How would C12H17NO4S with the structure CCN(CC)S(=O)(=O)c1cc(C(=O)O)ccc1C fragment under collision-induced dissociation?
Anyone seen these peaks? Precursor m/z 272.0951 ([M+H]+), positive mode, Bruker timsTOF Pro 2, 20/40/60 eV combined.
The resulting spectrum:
272.0959(49)[C12H18NO4S+]  244.0645(7)[C10H14NO4S+]  199.0063(21)[C8H7O4S+]
164.0732(2)  135.0448(100)[C8H7O2+]  117.0334(2)[C8H5O+]
107.0494(63)[C7H7O+]  91.0534(6)[C7H7+]  89.0391(8)[C7H5+]
79.0542(14)[C6H7+]  77.0387(35)[C6H5+]  74.0966(3)[C4H12N+]
73.0885(5)[C4H11N+]  72.0810(73)[C4H10N+]
Collision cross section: 155.6
